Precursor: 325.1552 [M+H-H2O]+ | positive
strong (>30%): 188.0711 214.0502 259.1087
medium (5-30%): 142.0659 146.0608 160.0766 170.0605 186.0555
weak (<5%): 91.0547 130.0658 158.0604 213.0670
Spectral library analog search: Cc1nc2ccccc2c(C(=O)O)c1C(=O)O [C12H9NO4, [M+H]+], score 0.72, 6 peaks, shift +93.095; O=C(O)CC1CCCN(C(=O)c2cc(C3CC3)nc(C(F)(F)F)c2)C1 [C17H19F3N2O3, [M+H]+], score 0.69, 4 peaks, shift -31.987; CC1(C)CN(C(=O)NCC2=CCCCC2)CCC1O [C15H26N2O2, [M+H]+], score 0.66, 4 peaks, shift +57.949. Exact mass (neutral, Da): 342.1580. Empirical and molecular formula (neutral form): C19H22N2O4. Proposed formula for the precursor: C19H21N2O3+. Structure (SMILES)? CCNC(=O)c1ccc(C)c(NC(=O)C2C3C=CC(C3)C2C(=O)O)c1. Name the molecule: 3-{[5-(ethylcarbamoyl)-2-methylphenyl]carbamoyl}bicyclo[2.2.1]hept-5-ene-2-carboxylic acid. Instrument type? Bruker timsTOF Pro 2. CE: 40 eV. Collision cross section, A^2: 180.2.
